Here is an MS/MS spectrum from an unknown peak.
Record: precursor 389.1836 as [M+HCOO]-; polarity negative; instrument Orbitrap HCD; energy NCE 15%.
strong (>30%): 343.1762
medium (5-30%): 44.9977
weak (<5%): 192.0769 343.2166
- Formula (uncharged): C18H24N4O3
- Structure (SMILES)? CCc1noc2nc(C)n(CC(=O)NCCC3=CCCCC3)c(=O)c12
